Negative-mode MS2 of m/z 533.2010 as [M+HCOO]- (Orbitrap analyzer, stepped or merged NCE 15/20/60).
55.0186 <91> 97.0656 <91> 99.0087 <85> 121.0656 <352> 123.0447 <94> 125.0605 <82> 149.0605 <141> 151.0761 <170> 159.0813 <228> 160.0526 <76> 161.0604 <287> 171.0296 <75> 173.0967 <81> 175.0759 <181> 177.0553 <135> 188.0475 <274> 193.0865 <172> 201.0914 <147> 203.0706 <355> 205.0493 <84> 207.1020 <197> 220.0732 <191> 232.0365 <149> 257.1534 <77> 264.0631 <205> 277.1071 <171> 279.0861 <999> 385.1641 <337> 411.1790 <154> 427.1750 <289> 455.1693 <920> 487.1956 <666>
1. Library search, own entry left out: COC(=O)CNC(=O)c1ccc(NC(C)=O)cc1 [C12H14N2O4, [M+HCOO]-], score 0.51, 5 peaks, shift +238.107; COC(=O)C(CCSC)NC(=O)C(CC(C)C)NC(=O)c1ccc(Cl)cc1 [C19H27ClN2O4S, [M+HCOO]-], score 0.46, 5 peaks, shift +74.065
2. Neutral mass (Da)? 488.2046
3. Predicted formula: C26H32O9
4. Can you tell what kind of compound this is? Steroid lactones
5. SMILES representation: C=C1CC2(O)C3(C)CCC(=O)C(C)(C)C3=C(O)C(=O)C2(C)C2C(=O)OC(C)(C(=O)OC)C(=O)C12C
6. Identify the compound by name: Terretonin
